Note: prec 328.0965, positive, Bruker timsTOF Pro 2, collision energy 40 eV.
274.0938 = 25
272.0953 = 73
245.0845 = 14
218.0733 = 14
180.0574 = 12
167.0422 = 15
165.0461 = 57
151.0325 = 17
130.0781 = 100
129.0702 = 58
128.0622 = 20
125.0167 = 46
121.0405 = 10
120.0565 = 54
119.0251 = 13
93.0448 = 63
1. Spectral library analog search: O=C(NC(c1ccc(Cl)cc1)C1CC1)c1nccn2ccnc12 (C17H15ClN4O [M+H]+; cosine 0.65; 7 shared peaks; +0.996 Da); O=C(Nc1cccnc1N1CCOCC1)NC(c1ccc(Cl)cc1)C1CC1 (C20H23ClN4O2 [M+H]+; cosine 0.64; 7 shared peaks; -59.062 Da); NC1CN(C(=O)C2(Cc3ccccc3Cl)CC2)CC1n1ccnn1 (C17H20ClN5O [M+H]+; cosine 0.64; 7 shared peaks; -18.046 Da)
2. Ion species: [M+H]+
3. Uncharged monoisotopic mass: 327.0887
4. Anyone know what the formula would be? C16H14ClN5O
5. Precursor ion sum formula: C16H15ClN5O+
6. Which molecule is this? 3-(3-chlorophenyl)-1-{[1,2,3,4]tetrazolo[1,5-a]pyridine-6-carbonyl}pyrrolidine
7. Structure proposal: O=C(c1ccc2nnnn2c1)N1CCC(c2cccc(Cl)c2)C1
